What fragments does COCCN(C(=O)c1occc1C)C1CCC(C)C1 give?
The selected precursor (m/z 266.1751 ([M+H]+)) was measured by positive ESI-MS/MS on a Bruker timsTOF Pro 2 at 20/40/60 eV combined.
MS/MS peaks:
strong (>30%): 109.029 [C6H5O2+] 152.071 [C8H10NO2+]
medium (5-30%): 184.097 [C9H14NO3+] 234.149 [C14H20NO2+]
weak (<5%): 81.033 [C5H5O+] 83.085 [C6H11+] 266.176 [C15H24NO3+]
CCS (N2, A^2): 160.7
